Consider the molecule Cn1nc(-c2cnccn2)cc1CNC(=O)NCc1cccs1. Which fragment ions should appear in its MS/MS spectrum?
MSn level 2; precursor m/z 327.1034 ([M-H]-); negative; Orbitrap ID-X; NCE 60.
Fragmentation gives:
<mzs>41.998 54.035 82.996 96.057 112.023 126.047 132.057 159.068</mzs>
<intensities>27 62 100 13 10 8 29 12</intensities>
<assignment>"CNO-" "" "C4H3S-" "" "C5H6NS-" "" "" "C8H7N4-"</assignment>
